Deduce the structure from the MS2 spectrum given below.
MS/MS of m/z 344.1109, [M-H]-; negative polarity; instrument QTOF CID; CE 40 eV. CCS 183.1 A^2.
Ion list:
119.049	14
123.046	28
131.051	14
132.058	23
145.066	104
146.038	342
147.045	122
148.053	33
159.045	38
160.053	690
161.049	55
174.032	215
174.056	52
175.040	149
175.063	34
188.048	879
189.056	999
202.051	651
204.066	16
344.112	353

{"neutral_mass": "345.1176", "precursor_ion": "C19H16F2NO3-", "fragments": "189.056 C11H9O3-; 188.048 C11H8O3-; 160.053 C10H8O2-", "formula": "C19H17F2NO3", "smiles": "Cc1c(O)ccc2c(CNC(C)c3ccc(F)c(F)c3)cc(=O)oc12"}
